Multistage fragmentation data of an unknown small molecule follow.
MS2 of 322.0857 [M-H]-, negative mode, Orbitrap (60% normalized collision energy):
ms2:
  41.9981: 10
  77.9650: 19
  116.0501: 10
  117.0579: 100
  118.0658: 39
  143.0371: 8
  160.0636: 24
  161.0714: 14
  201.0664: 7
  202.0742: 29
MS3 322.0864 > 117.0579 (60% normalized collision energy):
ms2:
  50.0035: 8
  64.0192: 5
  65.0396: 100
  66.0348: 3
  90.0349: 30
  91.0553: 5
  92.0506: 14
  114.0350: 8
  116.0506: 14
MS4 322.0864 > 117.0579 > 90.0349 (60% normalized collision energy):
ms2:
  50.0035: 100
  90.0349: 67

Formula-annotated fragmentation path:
C14H16N3O4S- -(C6H9N2O4S)-> C8H7N- -(C2H3)-> C6H4N-
Top-ranked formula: C14H17N3O4S. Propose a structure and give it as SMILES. O=C1CC(c2ccc(NS(=O)(=O)N3CCC3)cc2)CC(=O)N1.
